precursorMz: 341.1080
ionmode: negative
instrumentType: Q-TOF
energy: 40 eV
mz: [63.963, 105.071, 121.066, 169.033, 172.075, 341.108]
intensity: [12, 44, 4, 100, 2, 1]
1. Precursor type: [M-H]-
2. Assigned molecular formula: C17H18N4O2S
3. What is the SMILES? Cc1ccc(C)c(S(=O)(=O)Nc2[nH]nc(-c3ccncc3)c2C)c1
